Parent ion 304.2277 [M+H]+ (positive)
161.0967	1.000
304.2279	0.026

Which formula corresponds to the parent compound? C19H29NO2. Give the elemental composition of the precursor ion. C19H30NO2+. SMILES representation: CC(C)C(O)C1(CNCc2ccc3c(c2)CC(C)(C)O3)CC1. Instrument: Bruker timsTOF Pro 2. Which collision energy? 20 eV. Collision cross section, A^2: 181.5.
